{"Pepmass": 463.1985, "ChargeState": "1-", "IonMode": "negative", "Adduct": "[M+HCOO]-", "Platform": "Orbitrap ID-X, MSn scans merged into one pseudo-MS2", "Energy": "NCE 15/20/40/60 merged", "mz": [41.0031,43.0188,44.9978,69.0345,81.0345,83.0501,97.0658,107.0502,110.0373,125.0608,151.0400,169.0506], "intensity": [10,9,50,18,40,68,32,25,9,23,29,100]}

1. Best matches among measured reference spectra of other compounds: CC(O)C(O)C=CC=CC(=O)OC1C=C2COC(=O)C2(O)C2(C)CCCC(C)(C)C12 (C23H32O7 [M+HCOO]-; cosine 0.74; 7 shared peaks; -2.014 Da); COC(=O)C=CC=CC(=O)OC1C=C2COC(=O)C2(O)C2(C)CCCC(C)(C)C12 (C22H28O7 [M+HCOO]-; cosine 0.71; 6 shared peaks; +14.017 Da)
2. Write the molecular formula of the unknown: C23H30O7
3. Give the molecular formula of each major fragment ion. 169.0506 C8H9O4-, 97.0658 C6H9O-, 83.0501 C5H7O-, 81.0345 C5H5O-, 44.9978 CHO2-
4. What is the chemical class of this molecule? Naphthofurans
5. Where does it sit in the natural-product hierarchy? Terpenoids / Sesquiterpenoids / Drimane sesquiterpenoids
6. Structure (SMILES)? C1(OC(=O)C=CC=CC(=O)C(C)O)C=C2COC(=O)C2(O)C2(C)CCCC(C)(C)C12
7. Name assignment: (E,E)-6-carbonyl-7-hydroxy-2,4-octadienoic acid 6-strobilactone-B ester
